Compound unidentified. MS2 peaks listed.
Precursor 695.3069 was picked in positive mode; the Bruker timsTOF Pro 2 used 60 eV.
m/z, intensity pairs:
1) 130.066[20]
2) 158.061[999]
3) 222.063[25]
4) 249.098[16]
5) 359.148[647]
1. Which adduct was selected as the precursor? [2M+Na]+
2. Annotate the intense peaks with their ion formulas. 359.148 C19H20N4NaO2+, 158.061 C10H8NO+
3. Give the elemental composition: C19H20N4O2
4. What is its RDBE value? 12
5. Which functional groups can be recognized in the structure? amide; benzene ring; indole; pyrrolidine
6. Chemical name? 4-[2-(5-cyclopropyl-1,2,4-oxadiazol-3-yl)pyrrolidine-1-carbonyl]-1-methyl-1H-indole
7. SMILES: Cn1ccc2c(C(=O)N3CCCC3c3noc(C4CC4)n3)cccc21
